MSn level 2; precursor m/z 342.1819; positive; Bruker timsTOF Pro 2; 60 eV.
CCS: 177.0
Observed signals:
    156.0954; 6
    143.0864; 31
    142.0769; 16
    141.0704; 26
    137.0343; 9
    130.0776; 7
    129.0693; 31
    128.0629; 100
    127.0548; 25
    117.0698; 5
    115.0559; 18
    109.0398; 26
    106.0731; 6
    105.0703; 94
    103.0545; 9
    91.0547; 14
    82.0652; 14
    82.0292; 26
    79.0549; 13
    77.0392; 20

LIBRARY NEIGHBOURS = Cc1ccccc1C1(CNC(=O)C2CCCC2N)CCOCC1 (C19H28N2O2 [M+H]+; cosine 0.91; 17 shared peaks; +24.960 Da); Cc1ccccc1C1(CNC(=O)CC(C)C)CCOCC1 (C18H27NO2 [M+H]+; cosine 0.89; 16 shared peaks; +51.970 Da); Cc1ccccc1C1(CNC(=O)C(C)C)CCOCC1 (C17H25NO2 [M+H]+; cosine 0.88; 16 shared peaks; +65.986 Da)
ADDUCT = [M+H]+
NEUTRAL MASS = 341.1739
FORMULA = C19H23N3O3
FRAGMENTS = 143.0864 C11H11+; 128.0629 C10H8+; 105.0703 C8H9+
GROUPS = amide, alcohol, methoxy, benzene ring, piperidine, pyrimidine
SMILES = COc1cc(C(=O)N2CCC(Cc3ccccc3CO)CC2)ncn1
NAME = (2-{[1-(6-methoxypyrimidine-4-carbonyl)piperidin-4-yl]methyl}phenyl)methanol
